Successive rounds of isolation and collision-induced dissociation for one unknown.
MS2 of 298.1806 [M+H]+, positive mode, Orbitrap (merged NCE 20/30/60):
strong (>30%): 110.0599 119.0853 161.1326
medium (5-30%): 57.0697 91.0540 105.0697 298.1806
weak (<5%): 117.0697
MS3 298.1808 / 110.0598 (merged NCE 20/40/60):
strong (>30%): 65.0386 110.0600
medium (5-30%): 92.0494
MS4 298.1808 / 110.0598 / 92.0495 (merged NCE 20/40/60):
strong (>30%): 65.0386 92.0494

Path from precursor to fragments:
C19H24NO2+, minus C13H16O gives C6H8NO+, minus H2O gives C6H6N+
Composition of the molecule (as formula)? C19H23NO2. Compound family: Monoterpenoids. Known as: ibuprofen piconol. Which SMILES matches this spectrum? c1cc(C(C)C(=O)OCc2ccccn2)ccc1CC(C)C.
